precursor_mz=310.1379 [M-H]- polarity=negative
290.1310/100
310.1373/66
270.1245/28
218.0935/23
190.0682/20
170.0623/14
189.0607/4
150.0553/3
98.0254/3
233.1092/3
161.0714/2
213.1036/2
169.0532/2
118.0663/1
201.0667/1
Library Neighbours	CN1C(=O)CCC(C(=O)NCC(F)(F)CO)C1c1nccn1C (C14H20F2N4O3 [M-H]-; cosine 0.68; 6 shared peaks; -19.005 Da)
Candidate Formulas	C10H17N9O3 (-0.8 ppm), C18H21N3S (-1.4 ppm), C15H19F2N3O2 (+2.1 ppm); 27 CHNOPSFCl formulas within 10 ppm
Formula	C15H19F2N3O2
Fragments	290.1310 C15H17FN3O2-, 270.1245 C15H16N3O2-, 218.0935 C11H12N3O2-, 190.0682 C8H10F2NO2-, 189.0607 C8H9F2NO2-, 170.0623 C8H9FNO2-, 150.0553 C8H8NO2-, 98.0254 C4H4NO2-
Smiles	CN1C(=O)CC(C(=O)NCCC(C)(F)F)C1c1cccnc1
Instrument	Bruker timsTOF Pro 2
Collision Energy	20 eV
